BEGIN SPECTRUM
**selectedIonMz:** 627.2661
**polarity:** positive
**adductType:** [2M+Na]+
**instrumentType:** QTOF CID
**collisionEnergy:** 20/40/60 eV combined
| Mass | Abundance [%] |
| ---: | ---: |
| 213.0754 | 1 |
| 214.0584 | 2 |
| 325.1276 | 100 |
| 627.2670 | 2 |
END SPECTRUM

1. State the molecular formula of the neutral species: C15H18N4O3
2. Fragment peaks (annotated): 325.1276 C15H18N4NaO3+
3. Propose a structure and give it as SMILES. O=C(O)C1CCCC1NC(=O)c1cnn2c(C)cc(C)nc12
